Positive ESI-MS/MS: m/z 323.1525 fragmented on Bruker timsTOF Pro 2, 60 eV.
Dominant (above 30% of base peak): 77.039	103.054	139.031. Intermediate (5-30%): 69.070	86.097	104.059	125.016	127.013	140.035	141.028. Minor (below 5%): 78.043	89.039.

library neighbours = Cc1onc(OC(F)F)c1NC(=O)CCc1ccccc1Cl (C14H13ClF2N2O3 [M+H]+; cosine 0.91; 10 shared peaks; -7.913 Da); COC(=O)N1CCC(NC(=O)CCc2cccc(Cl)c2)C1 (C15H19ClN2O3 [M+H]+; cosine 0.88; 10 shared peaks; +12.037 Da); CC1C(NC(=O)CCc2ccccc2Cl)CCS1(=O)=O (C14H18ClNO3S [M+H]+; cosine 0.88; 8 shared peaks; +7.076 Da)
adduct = [M+H]+
candidate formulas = C17H23ClN2O2 (+1.3 ppm), C16H23N2O3P (+1.8 ppm), C15H19FN4O3 (+3.4 ppm); 39 CHNOPSFCl formulas within 10 ppm
formula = C17H23ClN2O2
precursor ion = C17H24ClN2O2+
smiles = CC(NC(=O)CCc1ccccc1Cl)C(=O)NC1CCCC1
